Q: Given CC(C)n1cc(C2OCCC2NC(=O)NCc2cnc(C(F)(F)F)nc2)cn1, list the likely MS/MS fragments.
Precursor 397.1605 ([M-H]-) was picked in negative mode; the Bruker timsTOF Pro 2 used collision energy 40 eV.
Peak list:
- above 30% of base peak: 147.0169 [C5H2F3N2-], 176.0439 [C6H5F3N3-]
- 5-30%: 202.0265
- below 5%: 77.0144 [C4HN2-], 156.0352, 116.0261, 220.1073, 175.9973
